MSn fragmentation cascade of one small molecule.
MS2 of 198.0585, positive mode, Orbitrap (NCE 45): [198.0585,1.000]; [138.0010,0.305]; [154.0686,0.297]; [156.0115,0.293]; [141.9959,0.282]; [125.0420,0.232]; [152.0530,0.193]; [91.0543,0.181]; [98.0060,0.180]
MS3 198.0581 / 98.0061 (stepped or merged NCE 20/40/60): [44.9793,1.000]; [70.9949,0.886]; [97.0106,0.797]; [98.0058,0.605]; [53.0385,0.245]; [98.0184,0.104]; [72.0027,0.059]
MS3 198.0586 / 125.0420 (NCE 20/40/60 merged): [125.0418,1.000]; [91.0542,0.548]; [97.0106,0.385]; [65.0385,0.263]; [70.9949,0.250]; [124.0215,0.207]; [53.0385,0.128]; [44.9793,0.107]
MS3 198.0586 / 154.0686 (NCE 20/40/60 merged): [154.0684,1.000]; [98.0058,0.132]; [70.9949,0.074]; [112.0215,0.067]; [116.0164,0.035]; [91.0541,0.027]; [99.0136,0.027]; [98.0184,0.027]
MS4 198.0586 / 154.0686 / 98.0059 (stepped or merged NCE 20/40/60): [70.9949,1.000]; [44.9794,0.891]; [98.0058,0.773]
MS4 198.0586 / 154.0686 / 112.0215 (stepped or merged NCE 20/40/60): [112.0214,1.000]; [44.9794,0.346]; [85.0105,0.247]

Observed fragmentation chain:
C9H12NO2S+, minus C5H8O2 gives C4H4NS+
C9H12NO2S+, minus CO2 gives C8H12NS+, minus C4H8 gives C4H4NS+
C9H12NO2S+, minus CO2 gives C8H12NS+, minus C3H6 gives C5H6NS+
Which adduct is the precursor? [M+H]+. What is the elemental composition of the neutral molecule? C9H11NO2S. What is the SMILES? O=C(O)c1scnc1C1CCCC1.
